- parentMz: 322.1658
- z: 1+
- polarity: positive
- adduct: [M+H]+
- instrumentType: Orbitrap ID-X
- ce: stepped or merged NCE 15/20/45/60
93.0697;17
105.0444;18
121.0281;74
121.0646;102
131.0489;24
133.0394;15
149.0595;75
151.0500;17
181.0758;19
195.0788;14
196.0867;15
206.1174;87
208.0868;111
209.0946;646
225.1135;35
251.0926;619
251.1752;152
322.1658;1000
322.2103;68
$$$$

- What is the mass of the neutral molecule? 321.1590
- Give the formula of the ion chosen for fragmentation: C18H20N5O+
- Which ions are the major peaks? 149.0595 C7H7N3O+
- Deduce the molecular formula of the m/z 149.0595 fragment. C7H7N3O+
- Seeing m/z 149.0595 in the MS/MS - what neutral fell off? C11H13N2
- What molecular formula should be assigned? C18H19N5O
- Total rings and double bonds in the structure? 12
- List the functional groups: urea; benzene ring; pyridine; imidazole
- Structure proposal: O=C(NCc1ccc(-n2cnc3ccccc32)nc1)NC1CCC1
